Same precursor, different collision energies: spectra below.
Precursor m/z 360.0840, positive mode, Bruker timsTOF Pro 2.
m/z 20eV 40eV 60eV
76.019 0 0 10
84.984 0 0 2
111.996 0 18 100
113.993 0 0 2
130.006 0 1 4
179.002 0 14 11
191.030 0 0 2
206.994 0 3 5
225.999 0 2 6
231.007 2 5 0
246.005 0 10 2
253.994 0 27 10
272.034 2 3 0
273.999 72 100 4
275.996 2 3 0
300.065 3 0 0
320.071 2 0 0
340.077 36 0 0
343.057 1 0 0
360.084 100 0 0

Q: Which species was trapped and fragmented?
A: [M+H]+
Q: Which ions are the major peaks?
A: 340.077 C14H13ClF2N5O+, 273.999 C10H4ClF3N3O+, 253.994 C10H3ClF2N3O+
Q: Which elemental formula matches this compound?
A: C14H13ClF3N5O
Q: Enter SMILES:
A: NC1CCN(C(=O)c2cnn(-c3ncccc3Cl)c2C(F)(F)F)C1
